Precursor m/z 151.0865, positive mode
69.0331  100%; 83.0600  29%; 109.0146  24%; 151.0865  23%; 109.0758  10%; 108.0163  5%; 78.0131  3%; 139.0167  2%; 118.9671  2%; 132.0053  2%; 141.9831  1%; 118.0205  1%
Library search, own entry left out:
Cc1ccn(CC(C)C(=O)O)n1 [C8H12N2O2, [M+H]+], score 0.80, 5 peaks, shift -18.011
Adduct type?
[M+H-H2O]+
Exact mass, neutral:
168.0899
Formula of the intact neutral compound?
C8H12N2O2
Connectivity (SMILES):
Cc1ccn(C(C)CC(=O)O)n1
Any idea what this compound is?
3-(3-methyl-1H-pyrazol-1-yl)butanoic acid
MS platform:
Orbitrap ID-X
CE:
20% (normalized)
